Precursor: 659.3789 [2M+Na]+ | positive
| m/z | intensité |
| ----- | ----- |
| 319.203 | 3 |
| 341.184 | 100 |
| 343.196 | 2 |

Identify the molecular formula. C18H26N2O3. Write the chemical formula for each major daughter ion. 341.184 C18H26N2NaO3+. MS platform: Bruker timsTOF Pro 2. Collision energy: 40 eV. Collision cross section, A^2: 257.6.
